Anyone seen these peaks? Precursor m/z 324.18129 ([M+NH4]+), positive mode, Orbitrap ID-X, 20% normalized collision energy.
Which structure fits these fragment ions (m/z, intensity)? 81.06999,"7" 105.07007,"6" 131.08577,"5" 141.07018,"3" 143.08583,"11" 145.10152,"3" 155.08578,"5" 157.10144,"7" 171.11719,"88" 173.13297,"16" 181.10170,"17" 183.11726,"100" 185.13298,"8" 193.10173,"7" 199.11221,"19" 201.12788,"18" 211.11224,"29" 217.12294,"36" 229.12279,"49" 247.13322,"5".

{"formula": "C17H22O5", "class": "Terpene lactones", "name": "Perymeniolide", "smiles": "C=C1C(=O)OC2C=C(COC(C)=O)CCC=C(CO)CCC12"}
